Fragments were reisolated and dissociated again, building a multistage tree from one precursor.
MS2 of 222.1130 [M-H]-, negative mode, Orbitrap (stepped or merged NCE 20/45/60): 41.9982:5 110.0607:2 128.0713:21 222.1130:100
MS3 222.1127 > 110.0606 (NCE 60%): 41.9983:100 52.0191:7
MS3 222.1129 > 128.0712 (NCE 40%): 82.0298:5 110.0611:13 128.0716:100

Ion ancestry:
C12H16NO3- -(C6H8O2)-> C6H8NO-
C12H16NO3- -(C6H6O)-> C6H10NO2-
Formula	C12H17NO3
Smiles	O=C(O)C1CCC(NC(=O)C2CC=CC2)C1
